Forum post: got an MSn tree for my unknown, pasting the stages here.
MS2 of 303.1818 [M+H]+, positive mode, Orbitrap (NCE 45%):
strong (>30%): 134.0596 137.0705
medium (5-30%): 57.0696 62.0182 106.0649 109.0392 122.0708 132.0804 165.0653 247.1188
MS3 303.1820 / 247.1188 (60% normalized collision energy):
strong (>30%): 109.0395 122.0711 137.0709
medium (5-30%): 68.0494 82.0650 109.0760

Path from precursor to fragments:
C16H23N4O2+, minus C4H8 gives C12H15N4O2+
formula: C16H22N4O2
smiles: CNc1ccccc1C(=O)N1CCC(N2CCNC2=O)CC1
